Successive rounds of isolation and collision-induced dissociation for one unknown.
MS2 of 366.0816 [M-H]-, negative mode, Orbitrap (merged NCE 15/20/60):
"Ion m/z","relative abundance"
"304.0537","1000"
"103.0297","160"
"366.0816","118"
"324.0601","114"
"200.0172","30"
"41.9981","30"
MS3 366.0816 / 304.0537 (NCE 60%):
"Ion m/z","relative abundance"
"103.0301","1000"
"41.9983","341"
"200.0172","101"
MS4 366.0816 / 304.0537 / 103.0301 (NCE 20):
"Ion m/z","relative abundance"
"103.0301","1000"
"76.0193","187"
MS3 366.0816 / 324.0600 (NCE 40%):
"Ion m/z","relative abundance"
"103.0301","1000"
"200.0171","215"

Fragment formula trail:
C18H13FN5OS-, minus CH3FN2 gives C17H10N3OS-, minus C11H7NOS gives C6H3N2-
C18H13FN5OS-, minus CH2N2 gives C17H11FN3OS-
Question: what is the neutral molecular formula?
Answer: C18H14FN5OS
Question: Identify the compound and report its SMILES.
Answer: CC1(c2cc(NC(=O)c3ccc(C#N)cn3)ccc2F)C=CSC(N)=N1
Question: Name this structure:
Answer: Atabecestat
